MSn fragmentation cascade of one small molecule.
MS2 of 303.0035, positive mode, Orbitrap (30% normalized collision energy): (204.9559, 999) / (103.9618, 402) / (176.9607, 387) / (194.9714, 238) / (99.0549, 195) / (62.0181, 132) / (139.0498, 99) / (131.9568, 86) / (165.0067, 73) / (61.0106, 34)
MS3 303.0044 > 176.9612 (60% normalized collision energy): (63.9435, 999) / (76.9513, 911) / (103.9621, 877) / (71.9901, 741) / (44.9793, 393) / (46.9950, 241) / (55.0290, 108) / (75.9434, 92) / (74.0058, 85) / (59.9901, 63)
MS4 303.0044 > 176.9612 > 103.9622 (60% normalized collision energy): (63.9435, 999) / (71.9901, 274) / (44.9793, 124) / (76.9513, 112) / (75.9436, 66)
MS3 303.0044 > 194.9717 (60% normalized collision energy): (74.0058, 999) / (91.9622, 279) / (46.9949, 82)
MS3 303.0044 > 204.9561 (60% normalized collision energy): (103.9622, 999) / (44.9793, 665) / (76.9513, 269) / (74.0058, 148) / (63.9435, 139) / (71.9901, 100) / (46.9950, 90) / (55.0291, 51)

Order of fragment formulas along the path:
C9H11N4O2S3+ -(C5H6N2O2)-> C4H5N2S3+
C9H11N4O2S3+ -(C4H6N2O)-> C5H5N2OS3+
Adduct: [M+H]+
Formula: C9H10N4O2S3
Smiles: CSc1nsc(SCC(=O)Nc2cc(C)on2)n1
